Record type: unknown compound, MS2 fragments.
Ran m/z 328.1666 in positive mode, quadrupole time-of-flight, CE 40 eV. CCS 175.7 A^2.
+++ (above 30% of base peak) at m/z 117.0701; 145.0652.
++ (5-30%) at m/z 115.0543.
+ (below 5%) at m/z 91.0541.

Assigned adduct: [M+H]+. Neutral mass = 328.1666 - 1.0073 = 327.1593 Da.
Tolerance 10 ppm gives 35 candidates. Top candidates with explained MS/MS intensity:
C15H22FN3O4 -0.3 ppm, 100%
C18H21N3O3 +3.2 ppm, 100%
C16H18FN7 -4.4 ppm, 100%
C18H21F4N -5.2 ppm, 100%
C23H21NO -9.1 ppm, 100%
Tie-break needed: C18H21N3O3 = C16H18FN7 on fragment coverage. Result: C18H21N3O3 (+3.2 ppm, RDBE 10).
Peak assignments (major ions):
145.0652 C10H9O+, loss of C8H13N3O2
117.0701 C9H9+, loss of C9H13N3O3
115.0543 C9H7+, loss of C9H15N3O3
91.0541 C7H7+, loss of C11H15N3O3; benzyl/tropylium
Confirmed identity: (2R,3S)-4-(2,3-dihydro-1H-indene-4-carbonyl)-2-methyl-3-(3-methyl-1,2,4-oxadiazol-5-yl)morpholine, C18H21N3O3, Cc1noc(C2C(C)OCCN2C(=O)c2cccc3c2CCC3)n1
